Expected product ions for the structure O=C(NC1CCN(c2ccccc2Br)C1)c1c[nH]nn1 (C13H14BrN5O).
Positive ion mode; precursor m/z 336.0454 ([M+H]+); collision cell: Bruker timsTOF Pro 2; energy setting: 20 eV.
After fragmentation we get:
mz:145.0894; I:107; ion:C10H11N+ / mz:183.9765; I:56; ion:C7H7BrN+ / mz:221.9921; I:51; ion:C10H9BrN+ / mz:224.0075; I:911; ion:C10H11BrN+ / mz:257.1282; I:50; ion:C13H15N5O+ / mz:336.0461; I:1000; ion:C13H15BrN5O+
